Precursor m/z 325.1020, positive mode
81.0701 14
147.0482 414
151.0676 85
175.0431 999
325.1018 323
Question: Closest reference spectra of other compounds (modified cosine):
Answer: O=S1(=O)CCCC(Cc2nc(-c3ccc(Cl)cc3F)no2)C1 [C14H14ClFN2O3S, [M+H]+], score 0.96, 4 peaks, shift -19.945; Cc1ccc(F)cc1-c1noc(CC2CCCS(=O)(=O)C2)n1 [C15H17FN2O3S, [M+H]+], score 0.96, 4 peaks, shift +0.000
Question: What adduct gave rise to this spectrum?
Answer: [M+H]+
Question: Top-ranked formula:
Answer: C15H17FN2O3S
Question: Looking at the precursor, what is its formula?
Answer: C15H18FN2O3S+
Question: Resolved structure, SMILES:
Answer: Cc1ccc(F)c(-c2noc(CC3CCCS(=O)(=O)C3)n2)c1
Question: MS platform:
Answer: Bruker timsTOF Pro 2
Question: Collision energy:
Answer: 20 eV
Question: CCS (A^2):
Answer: 169.3
